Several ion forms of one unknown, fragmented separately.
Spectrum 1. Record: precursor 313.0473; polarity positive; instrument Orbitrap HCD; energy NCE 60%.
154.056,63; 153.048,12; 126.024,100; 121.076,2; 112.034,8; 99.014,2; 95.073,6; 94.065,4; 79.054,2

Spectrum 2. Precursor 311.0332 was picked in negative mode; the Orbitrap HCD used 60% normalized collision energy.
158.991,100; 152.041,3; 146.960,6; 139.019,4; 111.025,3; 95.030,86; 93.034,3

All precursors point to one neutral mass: 312.0400 from 313.0473 as [M+H]+; 312.0405 from 311.0332 as [M-H]-.
Question: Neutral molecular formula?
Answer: C13H13FN2O2S2
Question: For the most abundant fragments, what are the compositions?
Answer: from the [M-H]- precursor, 95.030 C6H4F-
Question: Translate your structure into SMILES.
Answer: O=S(=O)(Nc1nc2c(s1)CCCC2)c1ccc(F)cc1
